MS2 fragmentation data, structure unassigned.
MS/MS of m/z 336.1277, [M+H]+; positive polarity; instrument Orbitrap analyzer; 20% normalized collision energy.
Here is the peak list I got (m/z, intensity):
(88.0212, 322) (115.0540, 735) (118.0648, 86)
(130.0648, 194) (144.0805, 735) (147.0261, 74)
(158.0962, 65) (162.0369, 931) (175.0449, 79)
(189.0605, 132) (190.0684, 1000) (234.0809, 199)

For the [M+H]+ case the neutral comes to 336.1277 - 1.0073 = 335.1204 Da.
At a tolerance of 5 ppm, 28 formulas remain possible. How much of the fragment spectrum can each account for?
C18H17N5S -0.1 ppm, 100%
C15H18FN5OS -3.5 ppm, 100%
C17H21NO4S +3.9 ppm, 96%
Fragment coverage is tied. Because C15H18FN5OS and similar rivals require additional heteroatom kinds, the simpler C18H17N5S is chosen (-0.1 ppm; RDBE 13).
Sub-formulas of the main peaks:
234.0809 C10H12N5S+, loss of C8H6
190.0684 C11H12NS+, loss of C7H6N4
189.0605 C11H11NS+, loss of C7H7N4
158.0962 C11H12N+, loss of C7H6N4S
144.0805 C10H10N+, loss of C8H8N4S
130.0648 C9H8N+, loss of C9H10N4S
115.0540 C9H7+, loss of C9H11N5S
88.0212 C3H6NS+, loss of C15H12N4
Assigned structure C(#Cc1ccccc1)CNCCSc1nnnn1-c1ccccc1; molecular formula C18H17N5S.
